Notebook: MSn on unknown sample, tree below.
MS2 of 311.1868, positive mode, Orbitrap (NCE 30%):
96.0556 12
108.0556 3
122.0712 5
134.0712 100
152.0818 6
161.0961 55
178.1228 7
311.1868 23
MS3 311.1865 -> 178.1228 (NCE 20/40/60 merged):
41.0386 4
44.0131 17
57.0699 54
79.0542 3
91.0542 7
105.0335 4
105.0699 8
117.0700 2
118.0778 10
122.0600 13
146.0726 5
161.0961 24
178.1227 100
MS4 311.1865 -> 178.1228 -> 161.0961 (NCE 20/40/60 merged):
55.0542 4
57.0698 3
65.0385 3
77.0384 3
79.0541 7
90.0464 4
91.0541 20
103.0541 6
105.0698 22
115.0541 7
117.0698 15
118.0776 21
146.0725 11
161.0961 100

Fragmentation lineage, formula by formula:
C18H23N4O+ -(C7H7N3)-> C11H16NO+ -(H3N)-> C11H13O+
- Name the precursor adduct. [M+H]+
- What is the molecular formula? C18H22N4O
- Inferred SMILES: CC(C)(C)c1ccc(C(=O)N2CC(Nc3ccncn3)C2)cc1
